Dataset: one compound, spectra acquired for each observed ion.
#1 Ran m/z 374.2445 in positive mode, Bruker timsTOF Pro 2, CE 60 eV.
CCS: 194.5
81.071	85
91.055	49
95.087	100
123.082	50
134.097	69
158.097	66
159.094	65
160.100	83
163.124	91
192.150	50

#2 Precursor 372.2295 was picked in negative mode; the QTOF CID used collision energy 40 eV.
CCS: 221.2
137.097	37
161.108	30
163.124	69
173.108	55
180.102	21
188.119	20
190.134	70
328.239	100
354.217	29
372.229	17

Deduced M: 373.2372 from 374.2445 as [M+H]+, 373.2368 from 372.2295 as [M-H]-.
Question: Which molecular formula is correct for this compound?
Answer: C21H31N3O3
Question: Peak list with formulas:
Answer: from the [M-H]- precursor, 328.239 C20H30N3O-, 190.134 C11H16N3-, 173.108 C11H13N2-, 163.124 C10H15N2-, 137.097 C9H13O-
Question: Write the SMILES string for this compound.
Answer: CC(C)(C)c1ncc2c(n1)CCN(C(=O)CC1(CC(=O)O)CCCCC1)C2
